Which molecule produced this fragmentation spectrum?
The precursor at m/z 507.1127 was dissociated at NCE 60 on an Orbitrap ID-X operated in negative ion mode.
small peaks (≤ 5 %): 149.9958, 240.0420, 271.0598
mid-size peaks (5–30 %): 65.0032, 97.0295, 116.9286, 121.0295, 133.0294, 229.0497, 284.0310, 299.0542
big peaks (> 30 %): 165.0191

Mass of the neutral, [M+HCOO]- basis: 507.1127 - 44.9982 = 462.1145 Da
Got 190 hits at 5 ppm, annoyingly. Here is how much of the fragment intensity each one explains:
C19H22N6O4S2 +0.2 ppm, 97%
C15H19FN6O10 -0.4 ppm, 97%
C19H14N10O5 -0.8 ppm, 97%
C22H22O11 -3.7 ppm, 97%
Tie-break: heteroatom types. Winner C22H22O11 (-3.7 ppm, RDBE 12); runner-up C19H14N10O5 needs more element kinds.
Proposed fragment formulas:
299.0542 C16H11O6-, loss of C7H12O7
284.0310 C15H8O6-, loss of C8H15O7
271.0598 C15H11O5-, loss of C8H12O8
240.0420 C14H8O4-, loss of C9H15O9
165.0191 C8H5O4-, loss of C15H18O9
133.0294 C8H5O2-, loss of C15H18O11
121.0295 C7H5O2-, loss of C16H18O11
97.0295 C5H5O2-, loss of C18H18O11
65.0032 C4HO-, loss of C19H22O12
Fragment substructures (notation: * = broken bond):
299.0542 *Oc1cc(O)ccc1-c1coc2cc(OC)cc(O)c2c1=O
284.0310 *Oc1cc(O)c2c(=O)c(-c3ccc(O)cc3O*)coc2c1
Note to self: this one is COc1cc(O)c2c(=O)c(-c3ccc(O)cc3OC3OC(CO)C(O)C(O)C3O)coc2c1, C22H22O11.
